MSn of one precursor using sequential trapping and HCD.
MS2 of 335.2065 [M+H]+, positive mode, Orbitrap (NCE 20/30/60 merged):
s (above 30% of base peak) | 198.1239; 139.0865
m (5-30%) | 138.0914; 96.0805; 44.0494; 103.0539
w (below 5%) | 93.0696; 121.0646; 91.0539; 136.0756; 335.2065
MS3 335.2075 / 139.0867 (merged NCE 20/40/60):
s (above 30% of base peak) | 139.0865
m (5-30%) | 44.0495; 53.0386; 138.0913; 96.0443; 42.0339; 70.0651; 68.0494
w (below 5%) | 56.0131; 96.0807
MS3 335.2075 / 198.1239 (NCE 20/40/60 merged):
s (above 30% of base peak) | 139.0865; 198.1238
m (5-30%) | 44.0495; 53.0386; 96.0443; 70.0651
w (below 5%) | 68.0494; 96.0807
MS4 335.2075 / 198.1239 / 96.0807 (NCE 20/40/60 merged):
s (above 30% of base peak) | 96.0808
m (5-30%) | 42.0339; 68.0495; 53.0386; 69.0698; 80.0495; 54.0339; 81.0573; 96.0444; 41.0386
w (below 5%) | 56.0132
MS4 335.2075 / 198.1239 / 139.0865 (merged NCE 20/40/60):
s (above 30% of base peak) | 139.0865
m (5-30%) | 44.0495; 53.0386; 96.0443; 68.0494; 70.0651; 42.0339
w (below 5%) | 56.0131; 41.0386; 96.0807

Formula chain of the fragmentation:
C17H27N4O3+, minus C10H16N2O2 gives C7H11N2O+
C17H27N4O3+, minus C8H11NO gives C9H16N3O2+, minus C3H6N2O2 gives C6H10N+
C17H27N4O3+, minus C8H11NO gives C9H16N3O2+, minus C2H5NO gives C7H11N2O+
{"formula": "C17H26N4O3", "smiles": "CNC(=O)CN1CCC(NC(=O)N2CCC(c3ccco3)C2)CC1"}
